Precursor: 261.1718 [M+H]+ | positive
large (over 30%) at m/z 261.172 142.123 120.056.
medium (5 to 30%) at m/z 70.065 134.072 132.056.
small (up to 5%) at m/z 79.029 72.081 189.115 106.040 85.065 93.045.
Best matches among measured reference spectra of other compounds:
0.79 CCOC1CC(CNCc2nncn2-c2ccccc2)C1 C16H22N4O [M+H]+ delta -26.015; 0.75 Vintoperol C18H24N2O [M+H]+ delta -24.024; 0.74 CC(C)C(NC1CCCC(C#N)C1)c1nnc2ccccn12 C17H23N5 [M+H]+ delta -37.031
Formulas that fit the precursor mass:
C14H20N4O (+3.1 ppm), C9H20F4N4 (+8.1 ppm), C13H24O5 (+8.3 ppm), C7H17FN10 (+9.1 ppm); 9 CHNOPSFCl formulas within 10 ppm
Candidate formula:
C14H20N4O
Major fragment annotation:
142.123 C8H16NO+; 134.072 C7H8N3+; 132.056 C7H6N3+; 120.056 C6H6N3+; 70.065 C4H8N+
Enter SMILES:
CC1CN(Cc2cnc3ncccn23)C(C)(C)CO1
Instrument:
Bruker timsTOF Pro 2
CE:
20/40/60 eV combined
CCS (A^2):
160.6
